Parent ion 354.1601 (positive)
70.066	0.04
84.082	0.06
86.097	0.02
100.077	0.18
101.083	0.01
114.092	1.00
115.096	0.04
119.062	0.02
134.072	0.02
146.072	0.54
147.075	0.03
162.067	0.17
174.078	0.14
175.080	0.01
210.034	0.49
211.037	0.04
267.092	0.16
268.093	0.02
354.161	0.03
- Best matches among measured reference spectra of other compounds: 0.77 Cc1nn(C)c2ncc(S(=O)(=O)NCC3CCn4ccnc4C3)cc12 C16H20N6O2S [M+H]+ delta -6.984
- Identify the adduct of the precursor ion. [M+H]+
- Which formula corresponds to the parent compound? C15H23N5O3S
- Class-specific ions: 100.077 = methylene-morpholinium
- Molecular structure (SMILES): Cc1nn(C)c2ncc(S(=O)(=O)N(C)CCN3CCOCC3)cc12
- Instrument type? Bruker timsTOF Pro 2
- Energy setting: 40 eV
- CCS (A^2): 184.2
